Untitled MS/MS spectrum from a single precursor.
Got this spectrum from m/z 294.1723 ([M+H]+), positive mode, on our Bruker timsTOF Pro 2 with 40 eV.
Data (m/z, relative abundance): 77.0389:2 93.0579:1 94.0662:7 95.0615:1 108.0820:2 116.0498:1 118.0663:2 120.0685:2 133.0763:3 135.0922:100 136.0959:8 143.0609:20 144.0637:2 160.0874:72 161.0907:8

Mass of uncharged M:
293.1640
Elemental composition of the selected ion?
C17H20N5+
Fragment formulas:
160.0874 C9H10N3+, 143.0609 C9H7N2+, 135.0922 C8H11N2+, 94.0662 C6H8N+
Ion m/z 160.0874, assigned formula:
C9H10N3+
Fragment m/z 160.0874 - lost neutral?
C8H10N2
What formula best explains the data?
C17H19N5
Assigned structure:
Cc1cccc2ncnc(NC3CCCc4nn(C)cc43)c12
